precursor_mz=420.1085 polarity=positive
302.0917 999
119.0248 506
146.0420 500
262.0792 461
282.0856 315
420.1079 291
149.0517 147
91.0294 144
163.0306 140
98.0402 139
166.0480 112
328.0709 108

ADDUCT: [M+H]+
CANDIDATE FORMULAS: C19H13F4N5O2 (+1.6 ppm), C16H26Cl2F2NO3P (+4.0 ppm), C15H18N9O2PS (-7.1 ppm), C17H21ClF2N3O3P (+8.4 ppm); 205 CHNOPSFCl formulas within 10 ppm
FORMULA: C19H13F4N5O2
SMILES: N#Cc1ccc(C(=O)N2CCC(c3nc(-c4cccc(F)c4)no3)(C(F)(F)F)C2)[nH]1
INSTRUMENT: Bruker timsTOF Pro 2
COLLISION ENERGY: stepped 20/40/60 eV
CCS: 189.0
